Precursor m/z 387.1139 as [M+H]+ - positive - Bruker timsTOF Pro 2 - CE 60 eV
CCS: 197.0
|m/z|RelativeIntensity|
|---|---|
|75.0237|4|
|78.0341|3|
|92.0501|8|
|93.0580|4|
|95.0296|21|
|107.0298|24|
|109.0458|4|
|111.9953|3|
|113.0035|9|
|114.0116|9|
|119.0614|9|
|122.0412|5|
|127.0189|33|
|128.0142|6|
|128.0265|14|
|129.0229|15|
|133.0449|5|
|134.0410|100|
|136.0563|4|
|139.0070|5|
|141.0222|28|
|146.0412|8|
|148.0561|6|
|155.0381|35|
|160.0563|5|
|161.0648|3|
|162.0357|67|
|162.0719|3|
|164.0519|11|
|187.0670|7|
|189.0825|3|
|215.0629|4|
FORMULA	C18H16ClFN6O
SMILES	c1(N2CCN(C(=O)c3cn(-c4ccc(F)cc4)nn3)CC2)ccncc1Cl
